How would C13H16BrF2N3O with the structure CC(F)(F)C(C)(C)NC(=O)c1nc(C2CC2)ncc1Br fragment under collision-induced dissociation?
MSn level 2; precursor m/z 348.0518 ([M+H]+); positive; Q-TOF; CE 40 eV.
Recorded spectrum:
280.045 (4%) | 241.993 (7%) C8H9BrN3O+ | 224.973 (6%) | 223.982 (26%) C8H7BrN3+ | 213.003 (3%) | 200.119 (2%) | 198.986 (4%) C7H8BrN2+ | 196.971 (100%) C7H6BrN2+ | 118.053 (11%) C7H6N2+ | 87.061 (7%) C5H8F+ | 85.066 (3%)
